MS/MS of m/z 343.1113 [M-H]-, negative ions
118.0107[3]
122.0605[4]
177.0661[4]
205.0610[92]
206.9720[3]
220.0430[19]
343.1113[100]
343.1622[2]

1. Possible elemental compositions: C15H18F2N2O5 (+0.6 ppm), C10H16N8O6 (-2.0 ppm), C18H20N2O3S (-2.6 ppm); 43 CHNOPSFCl formulas within 5 ppm
2. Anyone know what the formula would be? C18H20N2O3S
3. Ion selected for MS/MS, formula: C18H19N2O3S-
4. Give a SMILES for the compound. COc1cccc(NC(=O)CNC(=O)c2cc3c(s2)CCCC3)c1
5. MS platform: Orbitrap ID-X
6. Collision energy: NCE 20%
